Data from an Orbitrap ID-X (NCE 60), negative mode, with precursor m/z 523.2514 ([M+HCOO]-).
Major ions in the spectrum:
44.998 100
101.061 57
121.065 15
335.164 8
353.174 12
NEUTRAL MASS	478.2531
FORMULA	C27H36F2O5
GROUPS	ester, ketone, alcohol, steroid-type tetracycle
SMILES	CCCCC(=O)OCC(=O)C1C(C)CC2C3CC(F)C4=CC(=O)C=CC4(C)C3(F)C(O)CC21C
NAME	diflucortolone valerate
